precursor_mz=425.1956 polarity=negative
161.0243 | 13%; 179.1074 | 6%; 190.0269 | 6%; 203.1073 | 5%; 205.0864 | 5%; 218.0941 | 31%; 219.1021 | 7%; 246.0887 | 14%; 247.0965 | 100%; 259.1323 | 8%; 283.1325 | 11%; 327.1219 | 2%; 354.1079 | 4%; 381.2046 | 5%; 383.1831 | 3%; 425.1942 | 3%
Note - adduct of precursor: [M-H]-
Which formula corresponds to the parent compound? C25H30O6
For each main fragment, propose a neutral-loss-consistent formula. 247.0965 C14H15O4-; 246.0887 C14H14O4-; 219.1021 C13H15O3-; 218.0941 C13H14O3-; 161.0243 C9H5O3-
Can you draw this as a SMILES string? c1(CCCCC)cc(O)cc(O)c1Oc1cc(O)cc2cc(CCCCC)oc(=O)c12
Instrument: Orbitrap ID-X
Which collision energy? NCE 45
